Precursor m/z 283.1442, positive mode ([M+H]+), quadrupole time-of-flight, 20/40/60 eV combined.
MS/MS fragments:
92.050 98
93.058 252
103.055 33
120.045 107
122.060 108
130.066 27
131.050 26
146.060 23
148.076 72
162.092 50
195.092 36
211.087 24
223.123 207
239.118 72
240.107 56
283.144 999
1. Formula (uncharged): C17H18N2O2
2. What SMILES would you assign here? c1(C)ccc(C(=O)N2CCCc3cccc(OC)c32)cn1
